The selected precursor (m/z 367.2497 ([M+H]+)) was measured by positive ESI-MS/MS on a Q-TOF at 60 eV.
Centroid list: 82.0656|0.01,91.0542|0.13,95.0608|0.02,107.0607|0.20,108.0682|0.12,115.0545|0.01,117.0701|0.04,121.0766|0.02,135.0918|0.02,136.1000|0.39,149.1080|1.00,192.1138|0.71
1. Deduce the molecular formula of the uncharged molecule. C22H30N4O
2. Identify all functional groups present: urea, benzene ring, piperidine, imidazole
3. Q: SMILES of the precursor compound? O=C(NCCc1cn2c(n1)CCCC2)N1CCC(Cc2ccccc2)CC1
